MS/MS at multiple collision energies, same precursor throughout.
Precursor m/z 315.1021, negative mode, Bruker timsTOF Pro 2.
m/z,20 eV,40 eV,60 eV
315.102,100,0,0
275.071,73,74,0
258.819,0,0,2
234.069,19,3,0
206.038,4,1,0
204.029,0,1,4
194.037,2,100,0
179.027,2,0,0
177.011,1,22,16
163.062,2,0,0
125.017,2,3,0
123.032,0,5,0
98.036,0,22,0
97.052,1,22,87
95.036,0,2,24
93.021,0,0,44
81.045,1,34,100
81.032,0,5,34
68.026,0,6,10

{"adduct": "[M-H]-", "fragments": "275.071 C13H12ClN4O-; 194.037 C10H9ClNO-; 177.011 C10H6ClO-; 97.052 C3H5N4-; 95.036 C3H3N4-; 93.021 C3HN4-", "formula": "C16H17ClN4O", "smiles": "c1nnc(CNC(=O)C2CC2c2cccc(Cl)c2)n1C1CC1"}
